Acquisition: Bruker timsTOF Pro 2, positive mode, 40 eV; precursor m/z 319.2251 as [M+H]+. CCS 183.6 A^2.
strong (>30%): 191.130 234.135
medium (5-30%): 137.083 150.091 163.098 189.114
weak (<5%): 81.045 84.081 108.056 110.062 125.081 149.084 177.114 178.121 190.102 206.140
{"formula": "C16H26N6O", "smiles": "CNc1cc(N2CCCC2CNC(=O)NCC=C(C)C)ncn1"}
